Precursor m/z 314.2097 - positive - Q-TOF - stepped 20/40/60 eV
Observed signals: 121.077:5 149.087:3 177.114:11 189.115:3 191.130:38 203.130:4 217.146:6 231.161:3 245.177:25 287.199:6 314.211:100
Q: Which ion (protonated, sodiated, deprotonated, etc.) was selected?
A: [M+H]+
Q: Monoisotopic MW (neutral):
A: 313.2015
Q: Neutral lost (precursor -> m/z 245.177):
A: C2H3N3
Q: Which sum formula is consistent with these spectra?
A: C16H23N7
Q: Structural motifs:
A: aniline nitrogen; piperidine; pyrrolidine; pyrimidine
Q: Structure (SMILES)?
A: c1nc(N2CCCC2)cc(N2CCCC(Cn3cncn3)C2)n1
Q: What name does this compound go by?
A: 4-(pyrrolidin-1-yl)-6-{3-[(1H-1,2,4-triazol-1-yl)methyl]piperidin-1-yl}pyrimidine
